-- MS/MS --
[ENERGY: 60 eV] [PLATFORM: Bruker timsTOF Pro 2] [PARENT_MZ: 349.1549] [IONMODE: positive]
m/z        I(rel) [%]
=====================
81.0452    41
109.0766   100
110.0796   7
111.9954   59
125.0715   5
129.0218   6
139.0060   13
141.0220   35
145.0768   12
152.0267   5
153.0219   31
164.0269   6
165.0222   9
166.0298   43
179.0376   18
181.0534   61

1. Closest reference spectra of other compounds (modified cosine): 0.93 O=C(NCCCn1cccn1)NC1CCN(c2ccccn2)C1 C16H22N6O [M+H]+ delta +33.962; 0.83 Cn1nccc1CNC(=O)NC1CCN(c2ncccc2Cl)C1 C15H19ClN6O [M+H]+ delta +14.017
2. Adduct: [M+H]+
3. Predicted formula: C16H21ClN6O
4. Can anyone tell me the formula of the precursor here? C16H22ClN6O+
5. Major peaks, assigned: 181.0534 C9H10ClN2+, 111.9954 C5H3ClN+, 109.0766 C6H9N2+
6. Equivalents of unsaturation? 9
7. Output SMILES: O=C(NCCCn1cccn1)NC1CCN(c2ncccc2Cl)C1
8. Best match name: 3-[1-(3-chloropyridin-2-yl)pyrrolidin-3-yl]-1-[3-(1H-pyrazol-1-yl)propyl]urea
